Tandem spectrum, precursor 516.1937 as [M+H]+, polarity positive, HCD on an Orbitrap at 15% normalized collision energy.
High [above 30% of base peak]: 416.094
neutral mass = 515.1870
formula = C24H30ClN7O2S
precursor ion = C24H31ClN7O2S+
fragments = 416.094 C19H19ClN5O2S+
groups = tertiary amine, aniline nitrogen, sulfonamide, benzene ring, piperazine, pyrimidine, aryl chloride
smiles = CN1CCN(Cc2ccc(Nc3ncc(Cl)c(Nc4ccccc4S(=O)(=O)N(C)C)n3)cc2)CC1
name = Dubermatinib
